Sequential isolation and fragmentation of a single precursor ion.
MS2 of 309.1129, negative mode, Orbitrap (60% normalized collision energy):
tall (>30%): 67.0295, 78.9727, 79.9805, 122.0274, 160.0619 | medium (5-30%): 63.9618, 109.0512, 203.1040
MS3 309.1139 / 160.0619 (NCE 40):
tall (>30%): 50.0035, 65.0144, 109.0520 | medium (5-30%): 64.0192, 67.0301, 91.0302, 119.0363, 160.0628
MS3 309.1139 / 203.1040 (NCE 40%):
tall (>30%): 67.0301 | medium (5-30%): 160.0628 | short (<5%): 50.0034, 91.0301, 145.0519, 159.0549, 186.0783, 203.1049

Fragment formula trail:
C12H17N6O2S-, minus C5H11NO2S gives C7H6N5-
C12H17N6O2S-, minus C3H6O2S gives C9H11N6-
adduct	[M-H]-
formula	C12H18N6O2S
smiles	C(C)CS(=O)(=O)NCCNc1ccc(-n2cccn2)nn1
